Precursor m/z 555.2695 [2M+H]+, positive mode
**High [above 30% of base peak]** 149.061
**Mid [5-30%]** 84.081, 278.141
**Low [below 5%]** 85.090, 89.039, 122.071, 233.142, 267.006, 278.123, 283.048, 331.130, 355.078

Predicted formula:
C15H19NO4
Identify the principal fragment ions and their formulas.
278.141 C15H20NO4+; 149.061 C9H9O2+; 84.081 C5H10N+
Write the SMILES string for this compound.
COCc1cccc(C(=O)N(C2CC2)C(C)C(=O)O)c1
Which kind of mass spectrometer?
Bruker timsTOF Pro 2
Collision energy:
40 eV
CCS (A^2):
222.9
